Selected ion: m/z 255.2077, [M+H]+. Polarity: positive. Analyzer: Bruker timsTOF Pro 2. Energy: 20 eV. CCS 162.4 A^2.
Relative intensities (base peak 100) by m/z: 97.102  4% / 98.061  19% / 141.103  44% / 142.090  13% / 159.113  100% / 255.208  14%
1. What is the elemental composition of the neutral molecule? C14H26N2O2
2. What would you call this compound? N-{2-[(2-methylcyclohexyl)oxy]ethyl}pyrrolidine-1-carboxamide
3. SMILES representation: O(CCNC(=O)N1CCCC1)C1CCCCC1C
